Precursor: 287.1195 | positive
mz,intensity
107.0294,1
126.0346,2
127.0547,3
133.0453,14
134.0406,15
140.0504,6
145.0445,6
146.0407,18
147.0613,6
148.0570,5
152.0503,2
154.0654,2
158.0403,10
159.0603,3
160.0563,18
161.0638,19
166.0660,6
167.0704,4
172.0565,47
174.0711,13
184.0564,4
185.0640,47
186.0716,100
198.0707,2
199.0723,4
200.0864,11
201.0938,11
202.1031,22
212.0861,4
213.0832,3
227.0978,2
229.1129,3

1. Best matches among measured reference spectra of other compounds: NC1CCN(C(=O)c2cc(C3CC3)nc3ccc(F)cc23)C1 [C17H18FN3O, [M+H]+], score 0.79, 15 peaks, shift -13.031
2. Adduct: [M+H]+
3. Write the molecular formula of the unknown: C16H15FN2O2
4. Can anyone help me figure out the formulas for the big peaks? 186.0716 C12H9FN+, 185.0640 C12H8FN+, 172.0565 C11H7FN+
5. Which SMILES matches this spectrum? O=C(NC1COC1)c1cc(C2CC2)nc2ccc(F)cc12
6. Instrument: Bruker timsTOF Pro 2
7. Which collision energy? 60 eV
8. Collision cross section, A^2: 171.0
